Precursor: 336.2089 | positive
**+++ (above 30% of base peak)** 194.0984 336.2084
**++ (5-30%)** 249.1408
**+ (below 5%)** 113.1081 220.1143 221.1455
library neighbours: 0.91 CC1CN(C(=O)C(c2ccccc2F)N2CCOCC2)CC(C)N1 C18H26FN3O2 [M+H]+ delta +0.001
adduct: [M+H]+
formula: C18H26FN3O2
precursor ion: C18H27FN3O2+
fragments: 249.1408 C14H18FN2O+, 194.0984 C11H13FNO+
neutral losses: C4H9NO (morpholine) to 249.1408
rdbe: 7
smiles: CNC1CCCN(C(=O)C(c2ccccc2F)N2CCOCC2)C1
instrument: Bruker timsTOF Pro 2
collision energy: 20 eV
ccs: 175.3
